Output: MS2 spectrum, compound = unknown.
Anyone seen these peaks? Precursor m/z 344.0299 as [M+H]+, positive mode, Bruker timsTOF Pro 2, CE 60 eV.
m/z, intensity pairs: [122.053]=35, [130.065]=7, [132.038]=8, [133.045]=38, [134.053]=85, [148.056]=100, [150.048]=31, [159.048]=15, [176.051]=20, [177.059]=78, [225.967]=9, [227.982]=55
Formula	C14H15BrFNO3
Name	3-(8-bromo-6-fluoro-1,2,3,4-tetrahydroisoquinolin-2-yl)-2,2-dimethyl-3-oxopropanoic acid
Smiles	CC(C)(C(=O)O)C(=O)N1CCc2cc(F)cc(Br)c2C1
